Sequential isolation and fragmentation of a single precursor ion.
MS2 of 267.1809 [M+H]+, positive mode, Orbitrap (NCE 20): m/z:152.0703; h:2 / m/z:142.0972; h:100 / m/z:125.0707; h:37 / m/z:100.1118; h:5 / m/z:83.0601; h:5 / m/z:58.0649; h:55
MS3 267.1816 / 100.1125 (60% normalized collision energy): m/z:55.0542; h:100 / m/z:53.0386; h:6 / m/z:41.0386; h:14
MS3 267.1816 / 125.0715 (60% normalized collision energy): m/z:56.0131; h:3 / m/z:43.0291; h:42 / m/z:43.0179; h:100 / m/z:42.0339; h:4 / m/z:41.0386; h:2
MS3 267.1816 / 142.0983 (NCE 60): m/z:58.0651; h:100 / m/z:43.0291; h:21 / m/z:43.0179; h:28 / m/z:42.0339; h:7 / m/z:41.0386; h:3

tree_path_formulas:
C13H23N4O2+, minus C7H9N3O2 gives C6H14N+
C13H23N4O2+, minus C7H14N2O gives C6H9N2O+
C13H23N4O2+, minus C7H11NO gives C6H12N3O+
{"formula": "C13H22N4O2", "smiles": "o1nc(C(C)(C)NC(=O)NCC2CCCC2)nc1C"}
